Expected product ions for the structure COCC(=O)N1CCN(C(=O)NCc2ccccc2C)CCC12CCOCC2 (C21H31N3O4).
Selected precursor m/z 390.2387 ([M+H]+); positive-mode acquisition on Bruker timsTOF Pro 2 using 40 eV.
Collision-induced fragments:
Intense: 116.0717 [C5H10NO2+] | Moderate: 105.0709 [C8H9+], 145.0981 [C6H13N2O2+] | Faint: 101.0722 [C4H9N2O+], 127.0513 [C5H7N2O2+], 133.0982, 180.1023 [C10H14NO2+], 243.1710 [C12H23N2O3+]
CCS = 186.2
